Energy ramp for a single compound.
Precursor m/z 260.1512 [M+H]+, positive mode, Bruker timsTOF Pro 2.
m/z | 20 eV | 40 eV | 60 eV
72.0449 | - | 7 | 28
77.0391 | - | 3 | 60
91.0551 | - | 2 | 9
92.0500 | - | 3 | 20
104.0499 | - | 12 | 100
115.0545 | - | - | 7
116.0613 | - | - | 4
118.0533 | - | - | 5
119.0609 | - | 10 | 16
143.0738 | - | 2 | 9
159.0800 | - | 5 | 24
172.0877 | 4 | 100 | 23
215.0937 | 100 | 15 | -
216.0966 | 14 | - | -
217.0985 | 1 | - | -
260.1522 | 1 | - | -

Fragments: 215.0937 C11H11N4O+, 172.0877 C10H10N3+, 77.0391 C6H5+, 72.0449 C3H6NO+
Formula: C13H17N5O
Smiles: CN(C)C(=O)NCCc1nc(-c2ccccc2)n[nH]1
